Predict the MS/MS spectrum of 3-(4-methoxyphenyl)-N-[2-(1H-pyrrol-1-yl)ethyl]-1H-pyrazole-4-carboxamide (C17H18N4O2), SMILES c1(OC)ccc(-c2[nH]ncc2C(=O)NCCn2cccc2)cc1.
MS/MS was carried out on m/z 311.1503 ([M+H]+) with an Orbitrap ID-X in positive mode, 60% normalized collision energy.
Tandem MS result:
	201.0660 ... 100 C11H9N2O2+
	174.0551 ... 55
	146.0600 ... 39
	186.0425 ... 16 C10H6N2O2+
	158.0473 ... 14 C9H6N2O+
	158.0604 ... 6 C10H8NO+
	145.0647 ... 5
